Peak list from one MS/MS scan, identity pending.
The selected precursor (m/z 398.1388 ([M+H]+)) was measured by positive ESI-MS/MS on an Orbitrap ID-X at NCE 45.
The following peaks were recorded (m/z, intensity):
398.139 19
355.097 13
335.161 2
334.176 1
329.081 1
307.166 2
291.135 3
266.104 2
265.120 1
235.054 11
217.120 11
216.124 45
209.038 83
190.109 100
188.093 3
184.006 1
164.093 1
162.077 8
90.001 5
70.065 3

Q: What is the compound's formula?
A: C18H19N7O2S
Q: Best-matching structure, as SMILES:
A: CCn1cnc2c(N3CCN(C4=NS(=O)(=O)c5ccccc54)CC3)ncnc21
